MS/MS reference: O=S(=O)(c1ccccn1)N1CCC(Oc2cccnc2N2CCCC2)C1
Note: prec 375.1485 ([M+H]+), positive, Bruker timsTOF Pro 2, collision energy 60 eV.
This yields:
{78.035, 273} = C5H4N+;{82.029, 184} = C4H4NO+;{95.037, 54};{111.056, 114};{121.040, 68} = C6H5N2O+;{123.056, 1000} = C6H7N2O+;{131.061, 85} = C8H7N2+;{132.069, 115} = C8H8N2+;{135.056, 129} = C7H7N2O+;{147.092, 71} = C9H11N2+;{163.087, 539} = C9H11N2O+;{165.103, 740} = C9H13N2O+
